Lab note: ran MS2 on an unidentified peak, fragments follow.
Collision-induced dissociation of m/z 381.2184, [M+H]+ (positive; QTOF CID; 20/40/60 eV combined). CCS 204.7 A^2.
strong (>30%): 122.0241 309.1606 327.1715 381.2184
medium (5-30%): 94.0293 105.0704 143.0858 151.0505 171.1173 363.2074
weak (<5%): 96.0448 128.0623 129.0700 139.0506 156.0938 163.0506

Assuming [M+H]+, what neutral mass results? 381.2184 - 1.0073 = 380.2111 Da.
Considering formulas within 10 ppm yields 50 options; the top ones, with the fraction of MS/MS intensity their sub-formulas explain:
C16H28N8OS +1.2 ppm, 77%
C23H28N2O3 +3.0 ppm, 100%
C13H26F2N8O3 +4.0 ppm, 65%
C17H29N6O2P +5.7 ppm, 65%
Fragments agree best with C23H28N2O3, which has 11 rings plus double bonds and a +3.0 ppm error.
Observed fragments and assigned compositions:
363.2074 C23H27N2O2+, loss of water (H2O)
327.1715 C19H23N2O3+, loss of C4H6
309.1606 C19H21N2O2+, loss of C4H8O
171.1173 C13H15+, loss of C10H14N2O3
151.0505 C7H7N2O2+, loss of C16H22O
143.0858 C11H11+, loss of C12H18N2O3
122.0241 C6H4NO2+, loss of C17H25NO
105.0704 C8H9+, loss of C15H20N2O3
94.0293 C5H4NO+, loss of C18H25NO2
Proposed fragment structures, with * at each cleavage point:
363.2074 *C1(Cc2ccc(C)cc2)CCN(C(=O)c2ccnc(OC3CCC3)c2)CC1
327.1715 *Oc1cc(C(=O)N2CCC(O)(Cc3ccc(C)cc3)CC2)ccn1
309.1606 *c1cc(C(=O)N2CCC(O)(Cc3ccc(C)cc3)CC2)ccn1
122.0241 *Oc1cc(C(*)=O)ccn1
Output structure c1cc(C)ccc1CC1(O)CCN(C(=O)c2ccnc(OC3CCC3)c2)CC1, formula C23H28N2O3.
